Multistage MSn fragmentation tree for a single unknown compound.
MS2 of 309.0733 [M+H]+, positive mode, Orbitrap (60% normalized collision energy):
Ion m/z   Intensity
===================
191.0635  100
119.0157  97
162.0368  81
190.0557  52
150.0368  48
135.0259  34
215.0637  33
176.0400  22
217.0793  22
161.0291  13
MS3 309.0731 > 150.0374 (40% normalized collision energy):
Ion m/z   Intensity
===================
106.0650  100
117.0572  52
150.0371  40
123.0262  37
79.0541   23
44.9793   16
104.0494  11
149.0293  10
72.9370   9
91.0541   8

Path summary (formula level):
C14H17N2O2S2+ -(C6H9NO2S)-> C8H8NS+
formula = C14H16N2O2S2
smiles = c1ccccc1-c1csc(N(C)C2CCS(=O)(=O)C2)n1
name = 3-[methyl(4-phenyl(1,3-thiazol-2-yl))amino]thiolane-1,1-dione
